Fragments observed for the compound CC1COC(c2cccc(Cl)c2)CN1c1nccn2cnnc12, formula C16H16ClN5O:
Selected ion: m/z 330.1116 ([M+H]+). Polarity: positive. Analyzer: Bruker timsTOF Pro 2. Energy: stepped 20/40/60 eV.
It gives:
Large [> 30 %]: [330.112 [C16H17ClN5O+]	272.070 [C13H11ClN5+]	245.059	176.094 [C8H10N5+]]
Medium [5–30 %]: [210.090	209.083	203.038	160.063 [C7H6N5+]	136.063 [C5H6N5+]	135.065	121.052 [C5H5N4+]	102.047 [C8H6+]]
